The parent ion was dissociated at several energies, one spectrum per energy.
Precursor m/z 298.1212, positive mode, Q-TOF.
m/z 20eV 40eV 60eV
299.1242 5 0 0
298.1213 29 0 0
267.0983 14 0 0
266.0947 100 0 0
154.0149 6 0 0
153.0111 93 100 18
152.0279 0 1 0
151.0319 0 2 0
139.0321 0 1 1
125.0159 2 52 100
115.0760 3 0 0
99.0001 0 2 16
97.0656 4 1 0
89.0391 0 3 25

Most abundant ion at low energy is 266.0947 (C14H17ClNO2+); at high energy it is 125.0159 (C7H6Cl+).
1. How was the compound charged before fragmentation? [M+H]+
2. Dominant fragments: 266.0947 C14H17ClNO2+; 153.0111 C8H6ClO+; 125.0159 C7H6Cl+; 89.0391 C7H5+
3. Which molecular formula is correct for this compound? C15H20ClNO3
4. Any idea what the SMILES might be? COCC(NC(=O)c1ccc(Cl)cc1C)C1CCCO1
